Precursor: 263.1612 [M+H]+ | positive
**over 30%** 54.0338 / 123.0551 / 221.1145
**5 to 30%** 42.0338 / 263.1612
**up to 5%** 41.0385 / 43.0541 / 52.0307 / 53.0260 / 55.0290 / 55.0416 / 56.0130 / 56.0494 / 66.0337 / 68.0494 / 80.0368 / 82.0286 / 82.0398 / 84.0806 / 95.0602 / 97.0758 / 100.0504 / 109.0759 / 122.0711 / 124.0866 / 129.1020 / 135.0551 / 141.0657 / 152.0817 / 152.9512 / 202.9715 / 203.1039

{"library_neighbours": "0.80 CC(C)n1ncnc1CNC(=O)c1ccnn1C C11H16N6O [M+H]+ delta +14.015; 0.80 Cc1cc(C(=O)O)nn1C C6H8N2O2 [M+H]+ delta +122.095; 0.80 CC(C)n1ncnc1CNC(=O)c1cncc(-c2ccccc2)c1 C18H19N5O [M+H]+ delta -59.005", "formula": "C12H18N6O", "rdbe": "7", "smiles": "O=C(NCc1nncn1C(C)C)c1cc(C)nn1C", "instrument": "Orbitrap ID-X, MSn scans merged into one pseudo-MS2", "collision_energy": "NCE 20/30/40/60 merged"}
